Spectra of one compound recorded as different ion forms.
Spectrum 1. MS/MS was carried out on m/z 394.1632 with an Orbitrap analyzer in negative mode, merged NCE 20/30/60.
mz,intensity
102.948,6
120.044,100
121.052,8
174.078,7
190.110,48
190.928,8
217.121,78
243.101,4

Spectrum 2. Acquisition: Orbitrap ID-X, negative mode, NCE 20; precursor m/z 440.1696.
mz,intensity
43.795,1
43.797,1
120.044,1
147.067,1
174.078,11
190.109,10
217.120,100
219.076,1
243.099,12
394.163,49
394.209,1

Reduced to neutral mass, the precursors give 395.1705 from 394.1632 as [M-H]-, 395.1714 from 440.1696 as [M+HCOO]-.
{"formula": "C19H21N7O3", "fragments": "from the [M+HCOO]- precursor, 394.163 C19H20N7O3-", "smiles": "Cc1nnc2cc(N3CCN(C(=O)Nc4ccc5c(c4)OCCO5)CC3)cnn12", "name": "N-(2,3-DIHYDRO-1,4-BENZODIOXIN-6-YL)-4-{3-METHYL-[1,2,4]TRIAZOLO[4,3-B]PYRIDAZIN-7-YL}PIPERAZINE-1-CARBOXAMIDE"}
